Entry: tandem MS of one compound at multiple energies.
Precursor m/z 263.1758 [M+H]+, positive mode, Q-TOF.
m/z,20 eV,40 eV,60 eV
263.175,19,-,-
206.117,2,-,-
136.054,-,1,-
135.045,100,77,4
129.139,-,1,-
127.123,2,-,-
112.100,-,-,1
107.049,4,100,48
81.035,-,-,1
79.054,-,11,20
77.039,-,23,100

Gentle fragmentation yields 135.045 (C8H7O2+) as the main ion, while stronger fragmentation makes 77.039 (C6H5+) the main ion.
{"fragments": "135.045 C8H7O2+, 107.049 C7H7O+, 79.054 C6H7+, 77.039 C6H5+", "formula": "C15H22N2O2", "smiles": "Cc1ccc(O)cc1C(=O)N1CC(C)N(C)CC1C"}
